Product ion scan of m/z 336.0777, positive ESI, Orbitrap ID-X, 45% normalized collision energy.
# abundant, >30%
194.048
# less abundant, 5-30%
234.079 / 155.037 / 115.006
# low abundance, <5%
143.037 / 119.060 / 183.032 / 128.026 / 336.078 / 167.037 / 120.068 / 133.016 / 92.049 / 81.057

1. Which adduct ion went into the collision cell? [M+H]+
2. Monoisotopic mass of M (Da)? 335.0705
3. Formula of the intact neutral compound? C15H15Cl2N5
4. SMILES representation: n1(CC2CN(c3nc(C)c(Cl)c(C)c3C#N)C2)cc(Cl)cn1
